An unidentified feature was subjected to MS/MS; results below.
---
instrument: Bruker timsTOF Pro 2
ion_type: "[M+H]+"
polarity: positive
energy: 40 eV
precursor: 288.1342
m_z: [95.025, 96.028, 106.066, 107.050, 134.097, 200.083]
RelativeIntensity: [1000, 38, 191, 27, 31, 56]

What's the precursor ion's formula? C15H18N3O3+. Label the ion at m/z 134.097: C9H12N+. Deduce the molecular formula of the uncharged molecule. C15H17N3O3. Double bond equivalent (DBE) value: 9. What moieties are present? ester, amide, methoxy, benzene ring, pyrazole. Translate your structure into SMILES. c1cc(CC(C)C(=O)OC)ccc1NC(=O)c1cc[nH]n1.
